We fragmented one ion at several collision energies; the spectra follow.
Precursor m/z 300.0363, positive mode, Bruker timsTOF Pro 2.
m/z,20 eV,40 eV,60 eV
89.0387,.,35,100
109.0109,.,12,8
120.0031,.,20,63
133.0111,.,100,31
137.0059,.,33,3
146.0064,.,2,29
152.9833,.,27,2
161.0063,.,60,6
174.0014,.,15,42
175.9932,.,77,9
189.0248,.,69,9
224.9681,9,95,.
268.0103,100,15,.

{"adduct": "[M+H]+", "fragments": "268.0103 C11H10NO3S2+; 224.9681 C9H5O3S2+; 175.9932 C9H4O2S+; 161.0063 C9H5OS+; 152.9833 C7H5S2+; 133.0111 C8H5S+", "formula": "C12H13NO4S2", "smiles": "COC(=O)c1sc2ccccc2c1S(=O)(=O)N(C)C"}
